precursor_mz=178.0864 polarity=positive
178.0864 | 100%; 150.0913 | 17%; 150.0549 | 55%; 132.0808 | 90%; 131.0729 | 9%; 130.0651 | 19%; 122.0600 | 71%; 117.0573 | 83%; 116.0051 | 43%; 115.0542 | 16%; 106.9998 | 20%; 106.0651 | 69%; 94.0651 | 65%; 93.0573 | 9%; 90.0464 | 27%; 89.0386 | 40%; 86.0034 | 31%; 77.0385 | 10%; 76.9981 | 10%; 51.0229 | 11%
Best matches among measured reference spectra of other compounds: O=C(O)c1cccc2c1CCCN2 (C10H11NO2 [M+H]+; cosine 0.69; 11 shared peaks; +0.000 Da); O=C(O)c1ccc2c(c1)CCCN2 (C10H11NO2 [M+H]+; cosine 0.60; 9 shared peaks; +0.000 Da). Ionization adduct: [M+H]+. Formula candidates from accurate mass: C10H11NO2 (+0.8 ppm). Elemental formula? C10H11NO2. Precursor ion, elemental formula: C10H12NO2+. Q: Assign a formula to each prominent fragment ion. 132.0808 C9H10N+; 122.0600 C7H8NO+; 117.0573 C8H7N+; 106.0651 C7H8N+; 94.0651 C6H8N+. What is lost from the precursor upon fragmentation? CH2O2 (formic acid (or H2O + CO)) to 132.0808. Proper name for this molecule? 5,6,7,8-Tetrahydroquinoline-4-carboxylic acid. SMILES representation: O=C(O)c1ccnc2c1CCCC2. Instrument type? Orbitrap ID-X, MSn scans merged into one pseudo-MS2. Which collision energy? NCE 20/40/60 merged.
